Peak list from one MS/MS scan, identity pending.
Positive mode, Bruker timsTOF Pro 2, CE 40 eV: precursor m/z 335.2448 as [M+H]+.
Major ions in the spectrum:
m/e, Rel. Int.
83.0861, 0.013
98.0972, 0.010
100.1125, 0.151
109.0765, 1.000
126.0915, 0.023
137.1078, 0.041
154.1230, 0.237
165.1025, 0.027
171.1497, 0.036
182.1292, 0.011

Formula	C18H30N4O2
Smiles	Cc1n[nH]c(C)c1CC(C)C(=O)NCCC(=O)N1CCCCC1C
Name	3-(3,5-dimethyl-1H-pyrazol-4-yl)-2-methyl-N-[3-(2-methylpiperidin-1-yl)-3-oxopropyl]propanamide
